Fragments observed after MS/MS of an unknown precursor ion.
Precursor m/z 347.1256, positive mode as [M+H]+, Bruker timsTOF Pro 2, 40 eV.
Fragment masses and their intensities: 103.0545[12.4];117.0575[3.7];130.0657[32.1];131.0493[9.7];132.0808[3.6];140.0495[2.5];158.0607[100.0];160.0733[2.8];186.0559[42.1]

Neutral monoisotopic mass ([M+H]+): 347.1256 - 1.0073 = 346.1183 Da
Taking C18H14N6O2 from the 89 candidates at 10 ppm (+1.4 ppm error, RDBE 15).
Fragments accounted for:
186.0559 C11H8NO2+, loss of C7H7N5
158.0607 C10H8NO+, loss of C8H7N5O
132.0808 C9H10N+, loss of C9H5N5O2
130.0657 C9H8N+, loss of C9H7N5O2
117.0575 C8H7N+, loss of C10H8N5O2
Best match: Cc1nc(-c2ccco2)ccc1C(=O)Nc1cccc(-n2cnnn2)c1 [C18H14N6O2]
